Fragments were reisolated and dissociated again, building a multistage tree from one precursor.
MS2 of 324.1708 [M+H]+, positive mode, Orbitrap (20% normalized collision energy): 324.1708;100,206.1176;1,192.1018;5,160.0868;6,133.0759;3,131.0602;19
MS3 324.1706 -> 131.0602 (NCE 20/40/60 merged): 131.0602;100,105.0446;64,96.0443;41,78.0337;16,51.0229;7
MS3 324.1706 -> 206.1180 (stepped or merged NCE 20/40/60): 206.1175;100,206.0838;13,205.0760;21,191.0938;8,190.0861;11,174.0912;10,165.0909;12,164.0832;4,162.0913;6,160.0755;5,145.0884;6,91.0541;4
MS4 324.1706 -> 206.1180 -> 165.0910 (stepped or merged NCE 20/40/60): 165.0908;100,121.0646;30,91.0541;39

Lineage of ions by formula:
C19H22N3O2+ -(C11H15NO2)-> C8H7N2+
C19H22N3O2+ -(C7H6N2)-> C12H16NO2+ -(C2H3N)-> C10H13O2+
Q: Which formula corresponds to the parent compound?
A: C19H21N3O2
Q: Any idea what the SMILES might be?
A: COc1cc2c(cc1OC)CN(Cc1cn3ccccc3n1)CC2
